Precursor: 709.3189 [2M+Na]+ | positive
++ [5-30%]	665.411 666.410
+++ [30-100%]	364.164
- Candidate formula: C17H21N5O3
- MS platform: Bruker timsTOF Pro 2
- CE: 20/40/60 eV combined
- Collision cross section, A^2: 262.5
